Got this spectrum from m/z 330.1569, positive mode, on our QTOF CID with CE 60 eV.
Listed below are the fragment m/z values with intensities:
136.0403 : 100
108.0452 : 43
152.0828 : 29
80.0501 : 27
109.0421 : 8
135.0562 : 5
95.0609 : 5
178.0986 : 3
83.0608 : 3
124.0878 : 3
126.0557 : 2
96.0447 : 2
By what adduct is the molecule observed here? [M+H]+. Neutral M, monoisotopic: 329.1488. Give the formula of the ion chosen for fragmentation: C16H20N5O3+. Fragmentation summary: 178.0986 C9H12N3O+; 152.0828 C7H10N3O+; 136.0403 C7H6NO2+; 135.0562 C7H7N2O+; 108.0452 C6H6NO+; 95.0609 C5H7N2+; 83.0608 C4H7N2+; 80.0501 C5H6N+. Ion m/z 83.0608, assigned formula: C4H7N2+. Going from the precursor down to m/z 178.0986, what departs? C7H8N2O2. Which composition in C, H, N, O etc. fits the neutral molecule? C16H19N5O3. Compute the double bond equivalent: 10. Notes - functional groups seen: amide; methoxy; aniline nitrogen; pyridine; piperazine; pyrimidine. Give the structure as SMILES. COc1ccnc(N2CCN(C(=O)c3ccc(C)[nH]c3=O)CC2)n1.
